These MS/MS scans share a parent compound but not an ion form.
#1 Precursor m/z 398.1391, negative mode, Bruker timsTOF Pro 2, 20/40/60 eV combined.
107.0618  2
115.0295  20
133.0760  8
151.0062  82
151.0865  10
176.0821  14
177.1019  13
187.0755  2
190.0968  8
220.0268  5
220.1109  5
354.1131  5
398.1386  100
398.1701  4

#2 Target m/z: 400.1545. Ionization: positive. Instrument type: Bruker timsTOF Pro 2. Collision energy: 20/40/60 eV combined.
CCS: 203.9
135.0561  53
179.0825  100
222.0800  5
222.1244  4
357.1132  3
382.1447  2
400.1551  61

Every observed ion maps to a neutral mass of 399.1464 from 398.1391 as [M-H]-; 399.1472 from 400.1545 as [M+H]+.
Top-ranked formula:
C20H22ClN5O2
Assign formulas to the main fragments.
from the [M+H]+ precursor, 357.1132 C18H18ClN4O2+, 222.1244 C11H16N3O2+, 222.0800 C11H13ClN3+, 135.0561 C7H7N2O+
Canonical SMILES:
N1(C(=O)c2n[nH]c3c2CC(C)OC3C)CCN(c2ccc(C#N)cc2Cl)CC1
